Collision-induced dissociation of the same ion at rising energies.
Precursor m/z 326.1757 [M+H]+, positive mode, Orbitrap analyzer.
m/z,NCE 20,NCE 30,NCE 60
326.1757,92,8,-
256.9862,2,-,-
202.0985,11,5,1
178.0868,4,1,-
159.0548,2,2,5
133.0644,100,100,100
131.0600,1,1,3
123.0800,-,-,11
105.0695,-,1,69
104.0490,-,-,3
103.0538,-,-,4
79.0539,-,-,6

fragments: 133.0644 C9H9O+, 123.0800 C8H11O+, 105.0695 C8H9+
formula: C20H23NO3
class: Isoquinolines and derivatives
smiles: COc1cc2c(cc1OC)CN(C(=O)c1cccc(C)c1C)CC2
